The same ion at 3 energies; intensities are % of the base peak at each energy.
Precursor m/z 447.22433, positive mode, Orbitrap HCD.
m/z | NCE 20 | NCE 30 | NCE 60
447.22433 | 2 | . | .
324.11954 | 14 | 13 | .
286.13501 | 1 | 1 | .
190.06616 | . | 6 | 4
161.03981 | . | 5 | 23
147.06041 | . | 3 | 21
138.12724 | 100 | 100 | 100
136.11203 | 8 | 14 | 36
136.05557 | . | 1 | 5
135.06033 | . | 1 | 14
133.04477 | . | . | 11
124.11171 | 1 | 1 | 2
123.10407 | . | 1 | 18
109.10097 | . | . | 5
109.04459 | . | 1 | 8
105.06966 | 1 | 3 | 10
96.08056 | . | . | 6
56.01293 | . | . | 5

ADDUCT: [M+H-H2O]+
FORMULA: C28H30F2N2O2
SMILES: C(=C1CN(CC2=CC(C)(C)N(O)C2(C)C)CC(=Cc2ccc(F)cc2)C1=O)c1ccc(F)cc1
